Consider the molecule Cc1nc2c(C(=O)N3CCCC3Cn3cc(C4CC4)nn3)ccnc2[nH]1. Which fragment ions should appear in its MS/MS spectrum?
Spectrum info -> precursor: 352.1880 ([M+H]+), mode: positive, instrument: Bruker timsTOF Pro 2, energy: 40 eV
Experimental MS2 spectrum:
# high (> 30 %)
160.0512 [C8H6N3O+], 243.1247 [C13H15N4O+]
# mid (5–30 %)
129.0452 [C8H5N2+], 132.0560 [C7H6N3+]
# low (≤ 5 %)
84.0814 [C5H10N+], 120.0812, 130.0484, 148.1122, 159.0670 [C8H7N4+]
